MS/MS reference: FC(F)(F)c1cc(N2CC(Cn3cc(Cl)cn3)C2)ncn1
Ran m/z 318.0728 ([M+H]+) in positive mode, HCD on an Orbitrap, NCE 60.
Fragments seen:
strong (>30%): 176.0431 [C6H5F3N3+]
medium (5-30%): 102.0148 115.0056 [C4H4ClN2+] 155.0371 [C7H8ClN2+] 174.0476 196.0684 [C9H8F2N3+] 216.0748 [C9H9F3N3+]
weak (<5%): 53.0384 [C4H5+] 119.0603 [C7H7N2+] 120.0680 128.0290 141.0215 [C6H6ClN2+] 169.0573 [C8H7F2N2+] 181.0449 [C8H5F2N3+]
